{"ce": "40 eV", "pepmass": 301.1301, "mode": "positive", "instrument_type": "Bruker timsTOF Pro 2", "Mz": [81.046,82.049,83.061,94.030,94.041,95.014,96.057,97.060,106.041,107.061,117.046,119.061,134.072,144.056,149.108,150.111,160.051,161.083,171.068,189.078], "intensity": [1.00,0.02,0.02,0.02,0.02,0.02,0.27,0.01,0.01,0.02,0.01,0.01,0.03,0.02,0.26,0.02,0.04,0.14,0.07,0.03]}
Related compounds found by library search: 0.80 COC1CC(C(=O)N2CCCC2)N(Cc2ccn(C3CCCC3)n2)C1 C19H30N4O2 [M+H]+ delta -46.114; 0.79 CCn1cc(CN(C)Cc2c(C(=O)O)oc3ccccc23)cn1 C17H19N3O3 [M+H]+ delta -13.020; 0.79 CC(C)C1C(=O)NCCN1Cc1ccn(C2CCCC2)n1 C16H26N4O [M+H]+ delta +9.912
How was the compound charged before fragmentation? [M+H]+
Deduce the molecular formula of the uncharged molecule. C15H16N4O3
What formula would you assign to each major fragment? 171.068 C9H7N4+, 161.083 C8H9N4+, 149.108 C9H13N2+, 81.046 C4H5N2+
Give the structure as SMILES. c1ccc(-c2nn(Cc3ccn(C4CCCC4)n3)c(=O)o2)o1
